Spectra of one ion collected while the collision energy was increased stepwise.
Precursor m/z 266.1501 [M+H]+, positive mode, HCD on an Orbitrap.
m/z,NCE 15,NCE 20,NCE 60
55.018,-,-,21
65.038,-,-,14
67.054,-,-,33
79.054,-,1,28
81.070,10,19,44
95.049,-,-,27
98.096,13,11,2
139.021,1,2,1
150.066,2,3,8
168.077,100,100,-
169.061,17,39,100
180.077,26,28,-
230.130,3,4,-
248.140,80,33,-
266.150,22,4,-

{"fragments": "248.140 C13H18N3O2+; 180.077 C8H10N3O2+; 168.077 C7H10N3O2+; 98.096 C6H12N+; 95.049 C6H7O+; 81.070 C6H9+; 79.054 C6H7+; 67.054 C5H7+", "formula": "C13H19N3O3", "smiles": "Cc1n[nH]c(=O)c(C(=O)NCC2CCCC2O)c1C"}
